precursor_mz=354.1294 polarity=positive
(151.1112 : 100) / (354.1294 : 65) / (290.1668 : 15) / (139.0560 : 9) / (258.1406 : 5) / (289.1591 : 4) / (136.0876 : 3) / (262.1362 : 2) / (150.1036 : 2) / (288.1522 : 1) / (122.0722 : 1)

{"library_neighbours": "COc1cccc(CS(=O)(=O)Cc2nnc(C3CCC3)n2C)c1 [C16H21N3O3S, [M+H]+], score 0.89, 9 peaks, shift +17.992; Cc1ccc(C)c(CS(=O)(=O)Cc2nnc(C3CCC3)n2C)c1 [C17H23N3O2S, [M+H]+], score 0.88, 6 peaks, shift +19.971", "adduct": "[M+H]+", "neutral_mass": "353.1209", "formula": "C16H20FN3O3S", "smiles": "COc1ccc(CS(=O)(=O)Cc2nnc(C3CCC3)n2C)cc1F", "instrument": "Bruker timsTOF Pro 2", "collision_energy": "20 eV", "ccs": "179.0"}
